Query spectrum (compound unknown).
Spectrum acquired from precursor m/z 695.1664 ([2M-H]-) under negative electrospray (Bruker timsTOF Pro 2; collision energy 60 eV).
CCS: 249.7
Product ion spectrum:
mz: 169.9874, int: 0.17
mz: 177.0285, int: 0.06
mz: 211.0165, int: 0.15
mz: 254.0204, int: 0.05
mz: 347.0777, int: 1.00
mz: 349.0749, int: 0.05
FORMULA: C16H14F2N4OS
SMILES: N#CC1CCC(NC(=O)c2csc(Nc3cc(F)cc(F)c3)n2)C1
NAME: rac-N-[(1R,3S)-3-cyanocyclopentyl]-2-[(3,5-difluorophenyl)amino]-1,3-thiazole-4-carboxamide
